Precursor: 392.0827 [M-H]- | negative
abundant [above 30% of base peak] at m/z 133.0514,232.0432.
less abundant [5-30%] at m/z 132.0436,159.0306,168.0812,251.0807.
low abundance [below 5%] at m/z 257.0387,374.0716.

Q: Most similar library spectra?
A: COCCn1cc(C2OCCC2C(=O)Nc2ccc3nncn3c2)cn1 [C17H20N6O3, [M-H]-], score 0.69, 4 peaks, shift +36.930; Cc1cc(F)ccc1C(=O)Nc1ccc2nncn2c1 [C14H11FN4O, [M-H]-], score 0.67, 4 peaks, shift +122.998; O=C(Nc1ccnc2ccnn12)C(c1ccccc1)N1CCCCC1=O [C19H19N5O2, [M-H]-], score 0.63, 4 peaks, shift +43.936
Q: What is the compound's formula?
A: C19H15N5O3S
Q: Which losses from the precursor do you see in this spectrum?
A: H2O (water) to 374.0716
Q: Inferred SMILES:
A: O=C(Nc1nc2ccncc2[nH]1)c1ccc(NS(=O)(=O)c2ccccc2)cc1
Q: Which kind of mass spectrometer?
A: Orbitrap ID-X
Q: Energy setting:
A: NCE 45%
